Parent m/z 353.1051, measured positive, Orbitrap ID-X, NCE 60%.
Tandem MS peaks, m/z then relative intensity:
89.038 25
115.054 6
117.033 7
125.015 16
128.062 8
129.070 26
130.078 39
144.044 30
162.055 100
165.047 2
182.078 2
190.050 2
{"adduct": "[M+H]+", "candidate_formulas": "C20H17ClN2O2 (-0.1 ppm), C12H19Cl2FN6O (-0.9 ppm), C13H22ClF4O2P (-1.1 ppm), C10H14F6N4O3 (+2.3 ppm); 53 CHNOPSFCl formulas within 5 ppm", "formula": "C20H17ClN2O2", "precursor_ion": "C20H18ClN2O2+", "fragments": "144.044 C9H6NO+; 130.078 C10H10+; 129.070 C10H9+; 125.015 C7H6Cl+; 89.038 C7H5+", "smiles": "O=C(NC1CC(c2cccc(Cl)c2)C1)c1cc2ccccc2c(=O)[nH]1"}
